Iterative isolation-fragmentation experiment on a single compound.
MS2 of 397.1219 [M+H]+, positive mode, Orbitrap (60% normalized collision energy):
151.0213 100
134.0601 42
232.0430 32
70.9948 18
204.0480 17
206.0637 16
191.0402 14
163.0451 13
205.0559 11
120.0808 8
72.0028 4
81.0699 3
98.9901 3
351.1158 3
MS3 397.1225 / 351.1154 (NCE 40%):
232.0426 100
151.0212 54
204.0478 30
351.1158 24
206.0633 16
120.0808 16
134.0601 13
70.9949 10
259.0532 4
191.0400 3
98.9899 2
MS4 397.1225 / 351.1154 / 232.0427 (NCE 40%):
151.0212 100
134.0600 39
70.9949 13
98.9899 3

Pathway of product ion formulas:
C21H21N2O4S+, minus CH2O2 gives C20H19N2O2S+, minus C8H9N gives C12H10NO2S+
formula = C21H20N2O4S
smiles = COc1cccc(-c2nc(C)c(C(=O)NC(Cc3ccccc3)C(=O)O)s2)c1
name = EiM08-12838
